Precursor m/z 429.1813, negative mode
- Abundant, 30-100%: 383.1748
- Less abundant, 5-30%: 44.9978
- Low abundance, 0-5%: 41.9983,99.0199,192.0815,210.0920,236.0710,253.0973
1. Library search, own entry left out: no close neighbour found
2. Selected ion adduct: [M+HCOO]-
3. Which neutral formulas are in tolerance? C25H24N2O2 (-1.8 ppm), C18H29F4O2P (-2.7 ppm), C14H26F2N4O6 (+2.7 ppm), C20H27F3N2S (-4.2 ppm); 43 CHNOPSFCl formulas within 5 ppm
4. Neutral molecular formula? C25H24N2O2
5. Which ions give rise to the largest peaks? 383.1748 C25H23N2O2-; 99.0199 C3H3N2O2-; 41.9983 CNO-
6. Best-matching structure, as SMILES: O=C(CNC(=O)c1ccc(-c2ccccc2)cc1)NC1CCCc2ccccc21
7. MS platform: Orbitrap ID-X
8. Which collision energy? NCE 15/20/60 merged
